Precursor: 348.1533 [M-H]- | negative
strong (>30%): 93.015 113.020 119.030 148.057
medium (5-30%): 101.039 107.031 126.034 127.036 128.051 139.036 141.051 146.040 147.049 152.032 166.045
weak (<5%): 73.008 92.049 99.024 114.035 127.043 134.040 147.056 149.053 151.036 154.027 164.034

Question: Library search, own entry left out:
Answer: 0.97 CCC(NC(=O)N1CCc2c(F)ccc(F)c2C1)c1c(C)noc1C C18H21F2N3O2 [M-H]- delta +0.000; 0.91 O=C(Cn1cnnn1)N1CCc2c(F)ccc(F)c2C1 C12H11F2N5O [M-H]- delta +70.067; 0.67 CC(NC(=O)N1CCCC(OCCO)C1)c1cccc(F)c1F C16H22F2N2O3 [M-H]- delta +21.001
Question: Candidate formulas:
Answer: C13H27N5O2S2 (-0.1 ppm), C20H25ClFNO (-0.8 ppm), C18H21F2N3O2 (+1.1 ppm), C21H23N3S (-2.0 ppm), C24H19N3 (+7.7 ppm); 52 CHNOPSFCl formulas within 10 ppm
Question: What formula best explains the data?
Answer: C18H21F2N3O2
Question: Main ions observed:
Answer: 152.032 C8H4F2N-, 148.057 C9H7FN-, 147.049 C9H6FN-, 139.036 C8H5F2-, 126.034 C9H4N-, 119.030 C8H4F-, 113.020 C6H3F2-, 93.015 C6H2F-
Question: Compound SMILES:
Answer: Cc1noc(C)c1CC(C)NC(=O)N1CCc2c(F)ccc(F)c2C1
Question: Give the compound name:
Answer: N-[1-(3,5-dimethyl-1,2-oxazol-4-yl)propan-2-yl]-5,8-difluoro-1,2,3,4-tetrahydroisoquinoline-2-carboxamide
Question: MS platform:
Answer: Bruker timsTOF Pro 2
Question: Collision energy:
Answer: 60 eV
Question: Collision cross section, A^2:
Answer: 183.1
